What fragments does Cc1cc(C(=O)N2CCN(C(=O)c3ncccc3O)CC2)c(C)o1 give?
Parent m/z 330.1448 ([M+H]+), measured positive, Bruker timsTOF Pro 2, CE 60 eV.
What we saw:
| mz | Abund | Ion |
| :--- | :--- | :--- |
| 123.045 | 100 | C7H7O2+ |
| 95.050 | 8 | C6H7O+ |
| 94.030 | 6 | C5H4NO+ |
| 81.034 | 32 | C5H5O+ |
CCS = 173.2
